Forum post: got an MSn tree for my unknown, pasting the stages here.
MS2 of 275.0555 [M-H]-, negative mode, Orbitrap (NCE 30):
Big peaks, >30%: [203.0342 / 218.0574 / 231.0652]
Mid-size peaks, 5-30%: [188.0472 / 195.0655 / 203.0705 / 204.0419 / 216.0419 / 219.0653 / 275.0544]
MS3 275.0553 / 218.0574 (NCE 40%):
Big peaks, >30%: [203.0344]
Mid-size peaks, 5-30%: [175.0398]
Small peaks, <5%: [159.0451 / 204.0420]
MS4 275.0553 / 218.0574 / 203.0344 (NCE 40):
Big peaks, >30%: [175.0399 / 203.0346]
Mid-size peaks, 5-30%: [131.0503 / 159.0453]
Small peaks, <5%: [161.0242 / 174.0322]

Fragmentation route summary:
C14H11O6-, minus C2HO2 gives C12H10O4-, minus CH3 gives C11H7O4-
FORMULA	C14H12O6
NAME	Talaroflavone
SMILES	COc1cc(O)c2c(c1)C1(OC2=O)C(C)=CC(=O)C1O
